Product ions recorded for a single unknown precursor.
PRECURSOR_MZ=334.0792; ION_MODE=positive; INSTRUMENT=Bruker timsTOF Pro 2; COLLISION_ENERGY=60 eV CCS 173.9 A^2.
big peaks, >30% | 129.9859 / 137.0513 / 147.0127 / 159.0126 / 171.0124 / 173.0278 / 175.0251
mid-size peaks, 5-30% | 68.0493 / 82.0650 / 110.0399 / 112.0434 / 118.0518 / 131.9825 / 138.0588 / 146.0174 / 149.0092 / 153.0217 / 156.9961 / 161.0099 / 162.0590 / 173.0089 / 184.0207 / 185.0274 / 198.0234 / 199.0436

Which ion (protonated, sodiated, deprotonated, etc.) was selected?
[M+H]+
Enter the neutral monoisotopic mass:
333.0714
Any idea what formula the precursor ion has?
C13H18ClFN3O2S+
Top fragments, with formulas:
173.0278 C7H7ClFN2+, 171.0124 C7H5ClFN2+, 147.0127 C5H5ClFN2+, 137.0513 C7H6FN2+, 129.9859 C5H2ClFN+
Precursor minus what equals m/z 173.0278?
C6H11NO2S
Formula:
C13H17ClFN3O2S
In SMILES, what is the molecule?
O=S1(=O)CCC(N2CCN(c3ncc(Cl)cc3F)CC2)C1
